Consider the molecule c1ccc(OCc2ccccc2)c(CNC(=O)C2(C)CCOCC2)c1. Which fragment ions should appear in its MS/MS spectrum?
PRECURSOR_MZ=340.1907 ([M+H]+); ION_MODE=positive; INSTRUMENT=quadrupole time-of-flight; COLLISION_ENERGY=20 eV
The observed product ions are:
S, above 30% of base peak at m/z 91.0553 [C7H7+], 197.0970 [C14H13O+].
M, 5-30% at m/z 99.0813 [C6H11O+], 127.0766 [C7H11O2+], 142.0871 [C7H12NO2+], 144.1027 [C7H14NO2+], 156.1027 [C8H14NO2+], 234.1496 [C14H20NO2+], 248.1290 [C14H18NO3+], 340.1922 [C21H26NO3+].
W, below 5% at m/z 107.0503 [C7H7O+], 119.0501 [C8H7O+].
CCS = 179.8
